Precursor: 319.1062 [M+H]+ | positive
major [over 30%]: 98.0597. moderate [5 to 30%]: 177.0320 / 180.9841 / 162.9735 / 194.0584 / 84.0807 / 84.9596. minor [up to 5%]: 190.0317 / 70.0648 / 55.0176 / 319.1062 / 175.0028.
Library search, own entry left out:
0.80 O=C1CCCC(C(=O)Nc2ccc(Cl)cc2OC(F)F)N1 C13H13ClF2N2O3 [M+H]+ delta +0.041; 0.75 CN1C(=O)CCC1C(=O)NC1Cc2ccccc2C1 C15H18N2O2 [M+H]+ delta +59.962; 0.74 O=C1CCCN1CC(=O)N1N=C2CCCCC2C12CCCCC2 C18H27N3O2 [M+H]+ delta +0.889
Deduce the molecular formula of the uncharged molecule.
C14H14F4N2O2
Which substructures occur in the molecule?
amide, lactam, benzene ring, trifluoromethyl, aryl fluoride
Report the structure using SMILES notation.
O=C1CCCC(C(=O)NCc2ccc(F)cc2C(F)(F)F)N1
Instrument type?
Orbitrap ID-X
Collision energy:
NCE 30%
